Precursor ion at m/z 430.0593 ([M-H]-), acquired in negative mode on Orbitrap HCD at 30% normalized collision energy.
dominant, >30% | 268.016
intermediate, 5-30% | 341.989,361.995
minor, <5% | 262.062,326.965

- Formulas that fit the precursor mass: C19H12F3N5O2S (+0.5 ppm), C14H15F6N5S2 (-1.7 ppm), C11H21Cl2F2N3O8 (-1.9 ppm), C12H18FN3O11S (+4.6 ppm); 139 CHNOPSFCl formulas within 5 ppm
- Which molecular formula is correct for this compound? C19H12F3N5O2S
- Looking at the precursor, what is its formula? C19H11F3N5O2S-
- Report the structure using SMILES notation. c1ccc(O)cc1C=NNC(=O)c1cc2nc(-c3cccs3)cc(C(F)(F)F)n2n1
